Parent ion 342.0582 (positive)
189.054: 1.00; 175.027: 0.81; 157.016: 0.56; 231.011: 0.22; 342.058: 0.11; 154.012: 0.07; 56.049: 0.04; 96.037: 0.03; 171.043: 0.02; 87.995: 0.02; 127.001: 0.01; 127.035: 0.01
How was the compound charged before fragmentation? [M+H]+. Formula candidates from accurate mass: C13H13ClFN5OS (-1.2 ppm), C13H19Cl2FNO2P (-1.5 ppm), C8H16ClF3N3O4P (-2.9 ppm), C10H13F2N3O6S (+4.7 ppm); 52 CHNOPSFCl formulas within 5 ppm. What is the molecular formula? C13H13ClFN5OS. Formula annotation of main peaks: 231.011 C7H8ClN4OS+; 189.054 C6H10ClN4O+; 157.016 C6H6ClN2O+; 154.012 C7H5FNS+. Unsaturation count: 9. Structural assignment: Cc1c(Cl)c(C(=O)NNC(=S)Nc2ccc(F)cc2)nn1C. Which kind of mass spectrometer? Orbitrap ID-X. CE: merged NCE 15/20/60.
